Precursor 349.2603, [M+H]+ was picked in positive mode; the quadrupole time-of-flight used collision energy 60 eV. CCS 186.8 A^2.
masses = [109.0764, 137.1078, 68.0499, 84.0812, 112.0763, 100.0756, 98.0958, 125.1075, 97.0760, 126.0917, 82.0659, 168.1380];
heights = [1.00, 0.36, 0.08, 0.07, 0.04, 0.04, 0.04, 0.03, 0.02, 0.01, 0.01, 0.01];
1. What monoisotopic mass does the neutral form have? 348.2525
2. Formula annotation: C19H32N4O2
3. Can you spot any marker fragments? 84.0812 = tetrahydropyridinium (piperidine type)
4. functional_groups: amide, lactam, pyrazole
5. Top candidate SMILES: N(Cc1c(C)nn(CC)c1C)C(=O)C(CC(C)C)N1CCCCC1=O
